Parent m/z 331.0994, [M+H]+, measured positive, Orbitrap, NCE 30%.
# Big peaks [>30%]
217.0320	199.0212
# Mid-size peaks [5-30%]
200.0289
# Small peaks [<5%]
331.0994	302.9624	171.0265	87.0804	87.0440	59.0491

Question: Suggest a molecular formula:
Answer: C18H18O4S
Question: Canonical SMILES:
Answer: CCOC(=O)C(C)(C)Oc1cccc2c3ccccc3[s+]([O-])c12
Question: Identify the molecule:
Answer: ethyl 2-methyl-2-[(5-oxidodibenzo[b,d]thien-4-yl)oxy]propanoate
